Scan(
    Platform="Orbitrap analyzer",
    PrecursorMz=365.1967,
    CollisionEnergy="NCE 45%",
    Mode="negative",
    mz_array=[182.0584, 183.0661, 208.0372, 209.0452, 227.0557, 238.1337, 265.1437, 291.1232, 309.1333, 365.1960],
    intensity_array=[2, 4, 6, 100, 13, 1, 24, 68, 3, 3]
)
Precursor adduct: [M-H]-
Suggest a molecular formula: C21H26N4O2
Molecular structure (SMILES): CCC(C)OC(=O)c1c(N)n(C2CCCCC2)c2nc3ccccc3nc12
